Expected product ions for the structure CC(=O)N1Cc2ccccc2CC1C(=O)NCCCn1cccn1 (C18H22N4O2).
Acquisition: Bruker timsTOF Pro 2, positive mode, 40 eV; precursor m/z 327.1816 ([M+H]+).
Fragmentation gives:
132.0811:100 174.0918:12 130.0656:6
